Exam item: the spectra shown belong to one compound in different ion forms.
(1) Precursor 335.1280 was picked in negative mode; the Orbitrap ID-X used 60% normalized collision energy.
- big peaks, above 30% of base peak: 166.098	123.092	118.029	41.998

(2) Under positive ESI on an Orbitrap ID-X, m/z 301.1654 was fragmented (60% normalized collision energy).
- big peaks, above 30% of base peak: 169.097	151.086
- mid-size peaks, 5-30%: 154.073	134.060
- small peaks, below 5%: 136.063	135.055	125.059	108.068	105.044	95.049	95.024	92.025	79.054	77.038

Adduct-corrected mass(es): 300.1586 from 335.1280 as [M+Cl]-; 300.1581 from 301.1654 as [M+H]+.
Best-fit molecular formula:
C16H20N4O2
Give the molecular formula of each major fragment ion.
from the [M+Cl]- precursor, 118.029 C7H4NO-; 41.998 CNO-
Proposed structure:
c1(C=NNC(=O)c2cc(C(C)(C)C)[nH]n2)ccc(OC)cc1
